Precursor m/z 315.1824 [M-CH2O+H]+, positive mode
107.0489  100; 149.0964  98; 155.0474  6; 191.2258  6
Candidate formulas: C18H24N4O3 (+2.5 ppm), C12H26F2N4O5 (-4.2 ppm), C18H27ClF2N2 (+7.6 ppm); 41 CHNOPSFCl formulas within 10 ppm
Give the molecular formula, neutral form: C18H24N4O3
Does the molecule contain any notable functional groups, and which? amide, methoxy, benzene ring, pyrrolidine
Structure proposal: CCCOc1cccc(CC(=O)N2CC(OC)C(c3c[nH]nn3)C2)c1
Instrument: Bruker timsTOF Pro 2
CE: 40 eV
